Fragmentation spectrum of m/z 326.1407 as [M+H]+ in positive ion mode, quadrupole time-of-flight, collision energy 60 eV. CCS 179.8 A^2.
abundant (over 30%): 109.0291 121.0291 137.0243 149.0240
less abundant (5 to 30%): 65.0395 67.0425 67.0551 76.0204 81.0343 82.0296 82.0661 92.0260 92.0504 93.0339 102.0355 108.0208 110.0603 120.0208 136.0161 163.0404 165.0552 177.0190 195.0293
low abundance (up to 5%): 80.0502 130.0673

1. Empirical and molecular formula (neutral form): C16H20FNO5
2. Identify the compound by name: rac-2-{2-ethoxy-4-[(3R,4R)-3-fluoro-4-methylpyrrolidine-1-carbonyl]phenoxy}acetic acid
3. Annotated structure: CCOc1cc(C(=O)N2CC(C)C(F)C2)ccc1OCC(=O)O
